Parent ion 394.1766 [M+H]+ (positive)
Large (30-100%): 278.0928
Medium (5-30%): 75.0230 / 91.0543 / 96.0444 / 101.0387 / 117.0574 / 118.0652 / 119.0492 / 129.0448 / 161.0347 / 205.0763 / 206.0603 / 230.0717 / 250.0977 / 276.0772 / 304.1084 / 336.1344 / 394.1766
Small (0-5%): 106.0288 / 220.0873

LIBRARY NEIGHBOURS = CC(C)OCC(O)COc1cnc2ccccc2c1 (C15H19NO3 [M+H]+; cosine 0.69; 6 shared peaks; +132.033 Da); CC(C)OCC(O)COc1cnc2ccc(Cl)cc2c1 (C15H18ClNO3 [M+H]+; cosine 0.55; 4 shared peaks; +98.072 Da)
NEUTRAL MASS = 393.1689
FORMULA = C22H23N3O4
FRAGMENTS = 278.0928 C16H12N3O2+; 276.0772 C16H10N3O2+; 250.0977 C15H12N3O+
RDBE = 13
CLASS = Diazanaphthalenes / Benzodiazines
NAME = Erlotinib
SMILES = C#Cc1cccc(Nc2ncnc3cc(OCCOC)c(OCCOC)cc23)c1
INSTRUMENT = Orbitrap ID-X, MSn scans merged into one pseudo-MS2
COLLISION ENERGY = stepped or merged NCE 20/40/45/60
